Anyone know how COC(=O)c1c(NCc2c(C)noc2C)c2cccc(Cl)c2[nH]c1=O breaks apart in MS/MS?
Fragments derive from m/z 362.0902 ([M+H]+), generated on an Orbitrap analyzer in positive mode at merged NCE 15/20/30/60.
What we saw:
     peak_mz    Rel. Int.
=========================
     43.0178           53
     68.0493         1000
    110.0598          471
    198.0422           27
    221.0114           58
    233.0114           31
    239.0219          184
    251.0217          132
    253.0372          469
    289.0376           75
    330.0638          667
    362.0899          273
